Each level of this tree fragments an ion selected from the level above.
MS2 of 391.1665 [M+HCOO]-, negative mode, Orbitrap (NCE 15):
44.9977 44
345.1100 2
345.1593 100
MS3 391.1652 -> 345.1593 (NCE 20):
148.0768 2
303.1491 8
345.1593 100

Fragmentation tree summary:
C23H23N2O4- -(CH2O2)-> C22H21N2O2-
1. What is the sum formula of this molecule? C22H22N2O2
2. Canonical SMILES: CC(=O)Nc1ccc(C)c(C(=O)NC(C)c2cccc3ccccc23)c1
3. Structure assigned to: PLpro inhibitor
